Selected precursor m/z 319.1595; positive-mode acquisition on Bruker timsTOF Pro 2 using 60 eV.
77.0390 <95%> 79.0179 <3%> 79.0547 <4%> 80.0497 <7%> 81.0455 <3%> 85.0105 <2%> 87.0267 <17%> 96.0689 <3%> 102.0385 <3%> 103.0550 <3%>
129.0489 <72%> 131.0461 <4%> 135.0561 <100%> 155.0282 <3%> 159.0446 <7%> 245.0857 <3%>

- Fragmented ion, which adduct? [M+H]+
- neutral_monoisotopic_mass: 318.1514
- Possible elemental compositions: C16H22N4OS (+2.5 ppm), C14H27N2O2PS (-2.7 ppm), C10H24F2N4O3S (-4.7 ppm), C10H25Cl2FN6 (+6.4 ppm); 33 CHNOPSFCl formulas within 10 ppm
- Formula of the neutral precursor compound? C16H22N4OS
- Assign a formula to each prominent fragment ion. 155.0282 C6H7N2OS+; 135.0561 C7H7N2O+; 129.0489 C5H9N2S+
- List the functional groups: amide; pyrazole; thiazole
- Candidate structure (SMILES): Cc1nc(NC(=O)c2cc(C3CC3)n(C(C)(C)C)n2)sc1C
